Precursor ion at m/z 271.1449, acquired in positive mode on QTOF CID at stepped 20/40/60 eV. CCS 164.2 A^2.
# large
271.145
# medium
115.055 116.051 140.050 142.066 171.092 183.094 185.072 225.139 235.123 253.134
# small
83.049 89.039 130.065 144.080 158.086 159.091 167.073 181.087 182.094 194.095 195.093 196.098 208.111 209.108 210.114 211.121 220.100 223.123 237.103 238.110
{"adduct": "[M+H]+", "precursor_ion": "C16H19N2O2+", "fragments": "253.134 C16H17N2O+, 225.139 C15H17N2+, 171.092 C11H11N2+, 142.066 C10H8N+, 140.050 C10H6N+", "formula": "C16H18N2O2", "smiles": "Cc1cc(N2CC(C)C(C(=O)O)C2)nc2ccccc12"}
